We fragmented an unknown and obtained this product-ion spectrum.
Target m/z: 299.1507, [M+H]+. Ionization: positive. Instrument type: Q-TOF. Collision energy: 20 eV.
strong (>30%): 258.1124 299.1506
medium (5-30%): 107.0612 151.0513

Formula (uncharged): C16H18N4O2. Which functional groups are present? amide, pyridine, pyrazole. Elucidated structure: C=CCC(NC(=O)c1cnn2c1OCCC2)c1ccncc1.
